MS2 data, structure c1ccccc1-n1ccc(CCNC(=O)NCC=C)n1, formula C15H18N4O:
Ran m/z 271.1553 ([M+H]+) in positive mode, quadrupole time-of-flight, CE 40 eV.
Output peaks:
productMz 171.0924; rel 1.000; id C11H11N2+
productMz 144.0814; rel 0.111
productMz 130.0661; rel 0.075
productMz 118.0662; rel 0.072
productMz 91.0553; rel 0.059
productMz 104.0504; rel 0.042
productMz 143.0713; rel 0.041
productMz 156.0690; rel 0.036; id C10H8N2+
productMz 214.0984; rel 0.034; id C12H12N3O+
productMz 127.0552; rel 0.030
productMz 117.0710; rel 0.028
